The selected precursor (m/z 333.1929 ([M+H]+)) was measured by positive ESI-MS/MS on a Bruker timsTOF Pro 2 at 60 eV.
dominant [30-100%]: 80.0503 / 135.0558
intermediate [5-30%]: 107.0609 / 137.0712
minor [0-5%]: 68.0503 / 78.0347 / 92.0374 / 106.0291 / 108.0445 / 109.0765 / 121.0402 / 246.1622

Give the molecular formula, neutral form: C17H24N4O3
What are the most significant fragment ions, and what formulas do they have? 137.0712 C7H9N2O+, 135.0558 C7H7N2O+, 107.0609 C6H7N2+, 80.0503 C5H6N+, 78.0347 C5H4N+
Assigned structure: c1(NC)ccc(C(=O)N2CCC(C3CCC(C(N)=O)O3)CC2)cn1
